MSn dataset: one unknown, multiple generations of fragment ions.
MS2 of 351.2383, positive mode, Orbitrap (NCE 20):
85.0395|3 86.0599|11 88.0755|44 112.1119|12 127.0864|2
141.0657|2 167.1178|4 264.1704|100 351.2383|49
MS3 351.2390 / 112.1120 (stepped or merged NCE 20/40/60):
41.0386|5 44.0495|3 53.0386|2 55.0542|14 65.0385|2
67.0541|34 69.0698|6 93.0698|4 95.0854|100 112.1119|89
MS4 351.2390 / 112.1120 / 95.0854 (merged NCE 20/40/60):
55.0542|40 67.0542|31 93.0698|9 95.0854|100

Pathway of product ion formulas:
C18H31N4O3+, minus C11H17N3O3 gives C7H14N+, minus H3N gives C7H11+
{"adduct": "[M+H]+", "formula": "C18H30N4O3", "smiles": "CCc1onc(C)c1NC(=O)NCC1(N2CCOCC2)CCCCC1"}
